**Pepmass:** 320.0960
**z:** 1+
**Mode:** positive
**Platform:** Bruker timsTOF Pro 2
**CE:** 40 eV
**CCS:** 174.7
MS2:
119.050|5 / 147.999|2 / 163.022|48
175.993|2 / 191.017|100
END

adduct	[M+H]+
candidate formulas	C9H23ClN3O3PS (+0.3 ppm), C17H13N5S (-1.4 ppm), C16H17NO4S (+2.8 ppm), C9H18FNO10 (-8.6 ppm), C12H10F5N5 (+9.7 ppm); 57 CHNOPSFCl formulas within 10 ppm
formula	C16H17NO4S
groups	carboxylic acid; amide; methoxy; benzene ring; thiophene
smiles	COc1ccc2cc(C(=O)NC(CC3CC3)C(=O)O)sc2c1
